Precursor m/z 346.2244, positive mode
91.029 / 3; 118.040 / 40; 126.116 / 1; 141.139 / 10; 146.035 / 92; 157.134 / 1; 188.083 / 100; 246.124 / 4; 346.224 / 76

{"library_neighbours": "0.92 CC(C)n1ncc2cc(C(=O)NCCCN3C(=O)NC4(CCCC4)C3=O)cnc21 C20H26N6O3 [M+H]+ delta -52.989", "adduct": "[M+H]+", "formula": "C18H27N5O2", "rdbe": "8", "groups": "amide; alcohol; tertiary amine; pyridine; piperazine; pyrazole", "smiles": "CC(O)CN1CCN(C(=O)c2cnc3c(cnn3C(C)C)c2)C(C)C1", "name": "1-{3-methyl-4-[1-(propan-2-yl)-1H-pyrazolo[3,4-b]pyridine-5-carbonyl]piperazin-1-yl}propan-2-ol", "instrument": "Bruker timsTOF Pro 2", "collision_energy": "20/40/60 eV combined", "ccs": "195.2"}
